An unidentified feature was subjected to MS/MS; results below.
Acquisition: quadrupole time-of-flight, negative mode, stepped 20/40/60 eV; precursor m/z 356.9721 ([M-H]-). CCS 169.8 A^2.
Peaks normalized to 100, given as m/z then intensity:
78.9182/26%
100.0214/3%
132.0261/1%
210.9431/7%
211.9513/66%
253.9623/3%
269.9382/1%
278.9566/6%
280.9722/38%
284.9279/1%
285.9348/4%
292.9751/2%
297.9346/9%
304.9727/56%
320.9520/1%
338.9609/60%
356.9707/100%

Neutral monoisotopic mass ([M-H]-): 356.9721 + 1.0073 = 357.9794 Da
The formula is C13H12BrFN2O2S (+1.9 ppm, RDBE 8).
Formulas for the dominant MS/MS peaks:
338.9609 C13H9BrFN2OS-, loss of water (H2O)
280.9722 C11H7BrFN2O-, loss of C2H4OS
278.9566 C11H5BrFN2O-, loss of C2H6OS
211.9513 C8H4BrFN-, loss of C5H7NO2S
78.9182 Br-, loss of C13H11FN2O2S; bromide
Substructure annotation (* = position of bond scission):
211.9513 *c1cc2c(F)cc(Br)cc2[nH]1
Identification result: 4-(6-bromo-4-fluoro-1H-indole-2-carbonyl)-1lambda4-thiomorpholin-1-one (C13H12BrFN2O2S) with SMILES O=C(c1cc2c(F)cc(Br)cc2[nH]1)N1CCS(=O)CC1.
